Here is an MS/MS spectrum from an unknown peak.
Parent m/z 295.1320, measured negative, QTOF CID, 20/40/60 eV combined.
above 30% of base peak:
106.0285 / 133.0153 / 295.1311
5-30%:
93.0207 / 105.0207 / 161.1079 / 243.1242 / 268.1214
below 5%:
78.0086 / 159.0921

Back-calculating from [M-H]-, 295.1320 + 1.0073 yields a neutral mass of 296.1393 Da.
Against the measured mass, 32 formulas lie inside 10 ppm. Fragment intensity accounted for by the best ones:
C12H17FN6O2 -1.4 ppm, 98%
C15H16N6O +2.4 ppm, 98%
C13H21N4O2P -3.2 ppm, 98%
C14H21ClN4O -3.8 ppm, 89%
Parsimony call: C15H16N6O (+2.4 ppm, RDBE 11) beats C12H17FN6O2, which covers the fragments equally but needs more heteroatom kinds.
Given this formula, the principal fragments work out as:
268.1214 C14H14N5O-, loss of hydrogen cyanide (CHN)
161.1079 C10H13N2-, loss of C5H2N4O
159.0921 C10H11N2-, loss of C5H4N4O
133.0153 C5HN4O-, loss of C10H14N2
105.0207 C4HN4-, loss of C11H14N2O
93.0207 C3HN4-, loss of C12H14N2O
For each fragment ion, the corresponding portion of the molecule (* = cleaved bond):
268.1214 *c1ncn(CC(=O)N2CCC(c3ccncc3)CC2)n1
161.1079 *N1CCC(c2ccncc2)CC1
159.0921 *N1CCC(c2ccncc2)CC1
133.0153 *C(=O)Cn1cnc(C#N)n1
Candidate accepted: N#Cc1ncn(CC(=O)N2CCC(c3ccncc3)CC2)n1, C15H16N6O.
